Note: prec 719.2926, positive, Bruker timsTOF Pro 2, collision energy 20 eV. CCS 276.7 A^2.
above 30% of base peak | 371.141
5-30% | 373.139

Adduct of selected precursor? [2M+Na]+
What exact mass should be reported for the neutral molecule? 348.1508
Based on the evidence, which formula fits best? C18H24N2O3S
